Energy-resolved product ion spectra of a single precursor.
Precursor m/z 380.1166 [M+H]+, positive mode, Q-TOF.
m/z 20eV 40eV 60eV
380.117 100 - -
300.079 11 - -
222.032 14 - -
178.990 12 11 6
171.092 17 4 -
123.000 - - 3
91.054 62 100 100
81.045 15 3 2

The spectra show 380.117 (C21H19ClN3O2+) as the strongest signal at low energy, with 91.054 (C7H7+) taking its place at high energy.
1. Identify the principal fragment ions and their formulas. 222.032 C11H9ClNO2+; 178.990 C9H4ClO2+; 171.092 C11H11N2+; 91.054 C7H7+; 81.045 C4H5N2+
2. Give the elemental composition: C21H18ClN3O2
3. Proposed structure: CN(Cc1cnn(Cc2ccccc2)c1)C(=O)c1cc2cc(Cl)ccc2o1
